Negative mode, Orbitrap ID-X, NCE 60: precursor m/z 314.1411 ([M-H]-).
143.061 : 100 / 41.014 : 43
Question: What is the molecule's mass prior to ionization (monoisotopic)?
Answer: 315.1484
Question: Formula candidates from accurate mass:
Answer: C19H17N5 (-0.1 ppm), C12H23F2NO6 (-3.1 ppm), C8H20ClF2N9 (-4.6 ppm); 18 CHNOPSFCl formulas within 5 ppm
Question: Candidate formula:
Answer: C19H17N5
Question: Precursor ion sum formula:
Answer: C19H16N5-
Question: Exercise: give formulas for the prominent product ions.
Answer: 143.061 C9H7N2-, 41.014 CHN2-
Question: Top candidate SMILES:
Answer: CC(N=C(NC#N)Nc1cccc2ncccc12)c1ccccc1
